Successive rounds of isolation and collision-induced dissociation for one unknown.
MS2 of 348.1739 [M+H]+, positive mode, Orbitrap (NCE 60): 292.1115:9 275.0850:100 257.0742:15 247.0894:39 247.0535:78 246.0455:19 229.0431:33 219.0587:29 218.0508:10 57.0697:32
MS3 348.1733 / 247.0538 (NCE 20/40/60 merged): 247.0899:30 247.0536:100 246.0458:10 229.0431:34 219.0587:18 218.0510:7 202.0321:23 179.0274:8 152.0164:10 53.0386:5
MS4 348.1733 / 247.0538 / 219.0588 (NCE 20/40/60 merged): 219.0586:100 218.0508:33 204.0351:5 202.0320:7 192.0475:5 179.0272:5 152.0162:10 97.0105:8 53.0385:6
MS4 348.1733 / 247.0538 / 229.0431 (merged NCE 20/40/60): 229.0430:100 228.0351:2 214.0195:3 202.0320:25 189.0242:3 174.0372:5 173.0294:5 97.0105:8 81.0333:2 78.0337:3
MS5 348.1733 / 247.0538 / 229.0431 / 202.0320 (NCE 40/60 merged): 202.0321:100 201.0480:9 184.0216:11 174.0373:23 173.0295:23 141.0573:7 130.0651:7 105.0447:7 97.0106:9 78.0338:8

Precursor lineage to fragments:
C18H26N3O2S+, minus C6H15N gives C12H11N2O2S+, minus CO gives C11H11N2OS+
C18H26N3O2S+, minus C6H15N gives C12H11N2O2S+, minus H2O gives C12H9N2OS+, minus CHN gives C11H8NOS+
1. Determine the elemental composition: C18H25N3O2S
2. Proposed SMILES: CCOc1ccc2nc(N3CCC(C(=O)NC(C)(C)C)C3)sc2c1
